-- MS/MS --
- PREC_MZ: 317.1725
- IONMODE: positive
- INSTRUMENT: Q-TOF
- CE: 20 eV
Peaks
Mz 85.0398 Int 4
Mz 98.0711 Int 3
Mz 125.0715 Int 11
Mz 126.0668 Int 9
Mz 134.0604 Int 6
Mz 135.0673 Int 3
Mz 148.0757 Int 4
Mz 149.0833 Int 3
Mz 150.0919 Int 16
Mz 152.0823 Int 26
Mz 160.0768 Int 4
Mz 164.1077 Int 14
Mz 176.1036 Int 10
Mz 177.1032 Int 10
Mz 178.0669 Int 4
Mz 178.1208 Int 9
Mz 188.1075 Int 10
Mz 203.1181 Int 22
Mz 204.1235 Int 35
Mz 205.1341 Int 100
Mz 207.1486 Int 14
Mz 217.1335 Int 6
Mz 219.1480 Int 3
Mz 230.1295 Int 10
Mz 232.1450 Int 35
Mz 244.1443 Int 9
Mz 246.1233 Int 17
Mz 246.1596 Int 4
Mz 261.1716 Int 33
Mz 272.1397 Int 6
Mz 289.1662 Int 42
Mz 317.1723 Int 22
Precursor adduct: [M+H]+
Empirical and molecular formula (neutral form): C15H20N6O2
Calculated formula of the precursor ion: C15H21N6O2+
Compound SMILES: CCOc1ccccc1N1CCN(C(=O)Cn2cnnn2)CC1
